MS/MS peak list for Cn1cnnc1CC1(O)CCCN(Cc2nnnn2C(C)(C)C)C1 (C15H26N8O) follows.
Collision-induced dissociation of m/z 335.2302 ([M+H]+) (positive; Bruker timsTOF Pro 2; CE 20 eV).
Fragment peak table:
{335.231, 69}
{279.169, 45}
{209.140, 100}
{191.130, 8}
{112.077, 4}
Ion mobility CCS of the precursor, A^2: 178.8
